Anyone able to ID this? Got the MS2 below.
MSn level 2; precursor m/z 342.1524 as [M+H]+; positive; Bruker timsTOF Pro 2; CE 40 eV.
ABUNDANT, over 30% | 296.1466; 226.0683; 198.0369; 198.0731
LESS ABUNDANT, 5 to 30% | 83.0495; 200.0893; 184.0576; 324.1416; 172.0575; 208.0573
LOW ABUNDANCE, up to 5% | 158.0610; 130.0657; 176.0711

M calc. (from [M+H]+): 342.1524 - 1.0073 = 341.1451 Da
Formula: C17H21F2NO4, +3.7 ppm, RDBE 7 (one of 47 candidates at 10 ppm).
Interpretation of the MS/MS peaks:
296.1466 C16H20F2NO2+, loss of formic acid (or H2O + CO) (CH2O2)
226.0683 C11H10F2NO2+, loss of C6H12O2
198.0731 C10H10F2NO+, loss of C7H12O3
198.0369 C9H6F2NO2+, loss of C8H16O2
83.0495 C5H7O+, loss of C12H15F2NO3
It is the C17H21F2NO4 compound drawn as c1cc(OC(F)F)cc2c1N(C(=O)CC(C)(C)CC(=O)O)CCC2.
